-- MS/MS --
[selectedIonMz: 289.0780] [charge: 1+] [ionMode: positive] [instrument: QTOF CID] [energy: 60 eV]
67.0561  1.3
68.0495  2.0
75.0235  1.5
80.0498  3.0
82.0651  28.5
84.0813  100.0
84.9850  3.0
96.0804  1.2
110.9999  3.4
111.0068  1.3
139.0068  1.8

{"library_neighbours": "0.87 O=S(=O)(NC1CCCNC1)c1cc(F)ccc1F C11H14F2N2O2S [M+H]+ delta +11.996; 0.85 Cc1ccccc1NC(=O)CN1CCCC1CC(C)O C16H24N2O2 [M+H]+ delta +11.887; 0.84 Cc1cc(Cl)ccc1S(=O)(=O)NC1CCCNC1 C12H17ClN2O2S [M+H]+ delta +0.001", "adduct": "[M+H]+", "candidate_formulas": "C12H14ClF5 (+1.1 ppm), C12H17ClN2O2S (+2.8 ppm), C9H16Cl2F2N4 (-4.5 ppm); 53 CHNOPSFCl formulas within 10 ppm", "formula": "C12H17ClN2O2S", "fragments": "110.9999 C6H4Cl+; 84.0813 C5H10N+; 82.0651 C5H8N+", "groups": "secondary amine; sulfonamide; benzene ring; piperidine; aryl chloride", "smiles": "CN(C1CCNCC1)S(=O)(=O)c1ccccc1Cl"}
